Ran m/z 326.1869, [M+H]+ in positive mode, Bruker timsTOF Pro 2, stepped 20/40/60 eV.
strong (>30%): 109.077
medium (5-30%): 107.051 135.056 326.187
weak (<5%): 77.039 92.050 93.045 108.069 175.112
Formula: C19H23N3O2
Smiles: Cc1cnccc1NC(=O)NCc1ccccc1OC1CCCC1
Name: 1-{[2-(cyclopentyloxy)phenyl]methyl}-3-(3-methylpyridin-4-yl)urea
